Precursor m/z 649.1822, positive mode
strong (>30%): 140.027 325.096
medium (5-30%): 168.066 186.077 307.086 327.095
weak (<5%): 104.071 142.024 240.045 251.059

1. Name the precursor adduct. [2M+H]+
2. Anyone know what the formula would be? C15H17ClN2O4
3. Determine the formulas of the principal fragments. 186.077 C8H12NO4+, 168.066 C8H10NO3+, 140.027 C7H7ClN+
4. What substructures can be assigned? carboxylic acid, amide, lactam, benzene ring, aryl chloride
5. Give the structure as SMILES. CC(CNC(=O)C1CC(=O)N(c2ccccc2Cl)C1)C(=O)O
6. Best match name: 3-{[1-(2-chlorophenyl)-5-oxopyrrolidin-3-yl]formamido}-2-methylpropanoic acid
7. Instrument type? Bruker timsTOF Pro 2
8. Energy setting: 40 eV
9. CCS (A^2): 236.7
